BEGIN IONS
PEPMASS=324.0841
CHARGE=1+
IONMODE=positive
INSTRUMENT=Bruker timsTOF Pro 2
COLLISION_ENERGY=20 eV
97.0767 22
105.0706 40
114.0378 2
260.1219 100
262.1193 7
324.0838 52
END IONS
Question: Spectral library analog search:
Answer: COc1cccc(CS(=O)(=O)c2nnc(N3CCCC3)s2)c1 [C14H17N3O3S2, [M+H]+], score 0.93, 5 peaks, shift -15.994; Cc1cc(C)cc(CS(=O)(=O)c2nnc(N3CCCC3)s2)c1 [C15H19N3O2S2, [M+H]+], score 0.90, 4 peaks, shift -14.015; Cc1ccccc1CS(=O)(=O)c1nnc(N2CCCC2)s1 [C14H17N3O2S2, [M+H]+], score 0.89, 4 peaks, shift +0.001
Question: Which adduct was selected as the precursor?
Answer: [M+H]+
Question: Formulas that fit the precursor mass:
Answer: C22H13NS (-0.1 ppm), C12H18ClNO7 (-1.1 ppm), C14H17N3O2S2 (+1.9 ppm); 68 CHNOPSFCl formulas within 10 ppm
Question: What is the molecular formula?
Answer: C14H17N3O2S2
Question: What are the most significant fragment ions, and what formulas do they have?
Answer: 105.0706 C8H9+
Question: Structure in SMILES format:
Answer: Cc1cccc(CS(=O)(=O)c2nnc(N3CCCC3)s2)c1
